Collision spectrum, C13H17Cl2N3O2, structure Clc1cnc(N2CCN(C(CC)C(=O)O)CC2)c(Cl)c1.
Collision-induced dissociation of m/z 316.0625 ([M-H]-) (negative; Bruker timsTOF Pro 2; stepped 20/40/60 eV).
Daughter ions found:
minor (0-5%): 153.0221 167.0378 186.9836 | moderate (5-30%): 124.9910 160.9673 | major (30-100%): 272.0733 316.0634
Collision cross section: 177.8
